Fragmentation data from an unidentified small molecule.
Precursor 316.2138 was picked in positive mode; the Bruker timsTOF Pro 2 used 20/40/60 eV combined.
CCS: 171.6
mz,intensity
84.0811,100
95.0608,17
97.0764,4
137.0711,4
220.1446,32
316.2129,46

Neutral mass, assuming [M+H]+: 316.2138 - 1.0073 = 315.2065 Da.
Within 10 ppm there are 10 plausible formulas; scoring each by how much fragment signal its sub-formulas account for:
C14H26FN5O2 -1.7 ppm, 80%
C17H25N5O +1.9 ppm, 100%
C15H30N3O2P -3.3 ppm, 80%
C12H25F4N5 +6.1 ppm, 84%
With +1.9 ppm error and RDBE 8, C17H25N5O fits the fragments better than the alternatives.
Assign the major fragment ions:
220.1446 C12H18N3O+, loss of C5H8N2
137.0711 C7H9N2O+, loss of C10H17N3
97.0764 C5H9N2+, loss of C12H17N3O
95.0608 C5H7N2+, loss of C12H19N3O
84.0811 C5H10N+, loss of C12H16N4O; tetrahydropyridinium (piperidine type)
Structure: n1(C)cc(CCC(=O)N2CCCC(n3ccnc3CC)C2)cn1 (C17H25N5O).
